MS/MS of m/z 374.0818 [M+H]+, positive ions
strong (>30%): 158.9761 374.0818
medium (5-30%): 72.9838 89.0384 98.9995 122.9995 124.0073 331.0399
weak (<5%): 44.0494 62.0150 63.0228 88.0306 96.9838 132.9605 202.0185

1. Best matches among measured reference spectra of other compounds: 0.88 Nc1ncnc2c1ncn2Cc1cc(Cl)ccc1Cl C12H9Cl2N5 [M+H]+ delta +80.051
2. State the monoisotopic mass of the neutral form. 373.0749
3. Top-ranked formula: C19H17Cl2N3O
4. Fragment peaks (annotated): 331.0399 C17H13Cl2N2O+; 158.9761 C7H5Cl2+; 124.0073 C7H5Cl+; 122.9995 C7H4Cl+; 89.0384 C7H5+; 44.0494 C2H6N+
5. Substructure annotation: lactam; benzene ring; imidazole; aryl chloride
6. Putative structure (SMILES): CN1CC(c2nc3ccccc3n2Cc2ccc(Cl)c(Cl)c2)CC1=O
7. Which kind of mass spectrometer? Orbitrap ID-X, MSn scans merged into one pseudo-MS2
8. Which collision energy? NCE 20/30/40/60 merged
